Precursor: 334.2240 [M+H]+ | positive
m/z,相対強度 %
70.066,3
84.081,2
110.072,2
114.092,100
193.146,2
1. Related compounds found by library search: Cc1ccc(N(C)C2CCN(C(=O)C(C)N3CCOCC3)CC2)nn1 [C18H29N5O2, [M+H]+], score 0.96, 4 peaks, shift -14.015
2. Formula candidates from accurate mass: C17H27N5O2 (+0.7 ppm), C15H32N3O3P (-4.2 ppm), C12H27F4N5O (+4.7 ppm), C17H32FNO2S (+8.8 ppm); 11 CHNOPSFCl formulas within 10 ppm
3. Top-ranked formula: C17H27N5O2
4. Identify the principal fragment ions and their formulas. 114.092 C6H12NO+
5. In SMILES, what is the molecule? Cc1ccc(NC2CCN(C(=O)C(C)N3CCOCC3)CC2)nn1
6. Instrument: Bruker timsTOF Pro 2
7. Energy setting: 40 eV
8. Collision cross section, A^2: 174.2
